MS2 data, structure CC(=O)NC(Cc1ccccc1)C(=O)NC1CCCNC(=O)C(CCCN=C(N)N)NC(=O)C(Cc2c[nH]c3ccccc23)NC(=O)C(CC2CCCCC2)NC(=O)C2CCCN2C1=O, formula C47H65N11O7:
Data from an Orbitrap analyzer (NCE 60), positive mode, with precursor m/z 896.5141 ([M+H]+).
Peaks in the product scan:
# strong [over 30%]
70.0649
# medium [5 to 30%]
159.0918 115.0865 120.0807 126.1276 112.0868 223.1812 170.0603
